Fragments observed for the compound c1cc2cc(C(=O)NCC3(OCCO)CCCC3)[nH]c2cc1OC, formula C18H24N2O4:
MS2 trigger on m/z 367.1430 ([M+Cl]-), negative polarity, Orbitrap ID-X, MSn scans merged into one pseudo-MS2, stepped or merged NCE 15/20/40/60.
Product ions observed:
> 30 %:
131.0370; 254.1049; 331.1640
5–30 %:
59.0135; 146.0605; 269.1283; 316.1414; 367.1407
≤ 5 %:
61.0292; 185.0348; 187.0505
